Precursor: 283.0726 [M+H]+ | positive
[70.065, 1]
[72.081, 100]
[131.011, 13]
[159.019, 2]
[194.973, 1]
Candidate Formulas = C10H13F3N2O2S (+1.2 ppm), C8H16ClN4O3P (+1.7 ppm), C9H12F2N2O6 (-3.6 ppm), C10H19ClN2OS2 (+9.2 ppm), C16H11FN2S (+9.3 ppm); 46 CHNOPSFCl formulas within 10 ppm
Formula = C10H13F3N2O2S
Precursor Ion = C10H14F3N2O2S+
Name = N-(1-amino-2-methylpropan-2-yl)-3,4,5-trifluorobenzene-1-sulfonamide
Smiles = CC(C)(CN)NS(=O)(=O)c1cc(F)c(F)c(F)c1
Instrument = Bruker timsTOF Pro 2
Collision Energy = 40 eV
Ccs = 162.7
